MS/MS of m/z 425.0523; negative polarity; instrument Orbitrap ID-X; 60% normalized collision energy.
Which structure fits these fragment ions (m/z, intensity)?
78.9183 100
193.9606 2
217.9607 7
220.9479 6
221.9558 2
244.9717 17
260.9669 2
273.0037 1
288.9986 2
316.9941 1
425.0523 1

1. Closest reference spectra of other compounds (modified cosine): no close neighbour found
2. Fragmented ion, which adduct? [M-H]-
3. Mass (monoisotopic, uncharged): 426.0579
4. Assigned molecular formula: C21H19BrN2O3
5. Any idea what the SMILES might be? O=C(c1c[nH]c2ccc(Br)cc12)C1CCCN1C(=O)OCc1ccccc1
6. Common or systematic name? benzyl 2-(5-bromo-1H-indole-3-carbonyl)pyrrolidine-1-carboxylate
